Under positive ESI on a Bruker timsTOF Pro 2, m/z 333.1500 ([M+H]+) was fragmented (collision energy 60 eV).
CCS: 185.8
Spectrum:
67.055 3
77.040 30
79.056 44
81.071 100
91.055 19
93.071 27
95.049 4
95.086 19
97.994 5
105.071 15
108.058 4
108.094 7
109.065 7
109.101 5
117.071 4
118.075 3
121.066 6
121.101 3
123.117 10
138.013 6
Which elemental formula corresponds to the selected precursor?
C15H21N6OS+
Lost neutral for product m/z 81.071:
C9H12N6OS
What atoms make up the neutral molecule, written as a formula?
C15H20N6OS
Calc. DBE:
9
Inferred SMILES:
n1n[nH]nc1-c1csc(CNC(=O)C2C(C=C(C)C)C2(C)C)n1
